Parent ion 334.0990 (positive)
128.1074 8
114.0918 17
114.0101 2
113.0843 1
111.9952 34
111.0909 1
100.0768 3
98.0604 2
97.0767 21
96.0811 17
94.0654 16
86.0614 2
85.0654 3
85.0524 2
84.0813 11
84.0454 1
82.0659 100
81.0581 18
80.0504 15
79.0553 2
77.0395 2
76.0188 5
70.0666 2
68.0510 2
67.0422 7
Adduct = [M+H]+
Candidate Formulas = C13H20ClN3O3S (+1.0 ppm), C9H21FN3O5PS (-1.9 ppm), C8H15ClF3N7O2 (-3.2 ppm), C14H12F5N3O (+5.0 ppm), C11H11N9O4 (-5.0 ppm); 74 CHNOPSFCl formulas within 10 ppm
Formula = C13H20ClN3O3S
Smiles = COC1CC(CN(C)S(=O)(=O)c2cncc(Cl)c2)N(C)C1
Instrument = Bruker timsTOF Pro 2
Collision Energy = 60 eV
Ccs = 171.5
